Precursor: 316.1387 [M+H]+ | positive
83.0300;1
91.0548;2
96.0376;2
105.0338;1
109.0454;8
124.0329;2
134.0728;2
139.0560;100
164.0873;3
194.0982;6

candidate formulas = C11H21F3N3O2P (-2.9 ppm), C15H22FNO3S (+3.1 ppm), C11H22FNO8 (-4.8 ppm); 35 CHNOPSFCl formulas within 10 ppm
formula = C15H22FNO3S
fragments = 194.0982 C11H13FNO+, 139.0560 C8H8FO+, 109.0454 C7H6F+
smiles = COc1cccc(CN2CCC(C)(C)S(=O)(=O)CC2)c1F
name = 4-[(2-fluoro-3-methoxyphenyl)methyl]-7,7-dimethyl-1lambda6,4-thiazepane-1,1-dione
instrument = Bruker timsTOF Pro 2
collision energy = 40 eV
ccs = 169.1
